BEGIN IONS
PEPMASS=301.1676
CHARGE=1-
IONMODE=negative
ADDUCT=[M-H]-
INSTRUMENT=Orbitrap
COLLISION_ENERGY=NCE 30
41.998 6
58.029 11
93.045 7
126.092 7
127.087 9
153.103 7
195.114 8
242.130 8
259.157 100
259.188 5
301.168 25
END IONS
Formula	C16H22N4O2
Smiles	C1CN(C(C)=O)CCC1C(=O)NC1CN(c2ccccn2)C1
